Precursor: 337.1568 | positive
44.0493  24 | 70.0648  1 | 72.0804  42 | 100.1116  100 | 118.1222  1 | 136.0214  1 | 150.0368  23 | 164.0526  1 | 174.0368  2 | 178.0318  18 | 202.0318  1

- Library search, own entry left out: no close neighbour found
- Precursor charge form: [M+H]+
- MolecularFormula: C17H24N2O3S
- what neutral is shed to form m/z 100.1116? C11H11NO3S
- Rings/DBs: 7
- Substructure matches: ester, lactam, tertiary amine, thioether, benzene ring
- Structure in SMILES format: CCN(CC)CCOC(=O)CC1(C)Sc2ccccc2NC1=O
- MS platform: Orbitrap ID-X
- Energy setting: 60% (normalized)
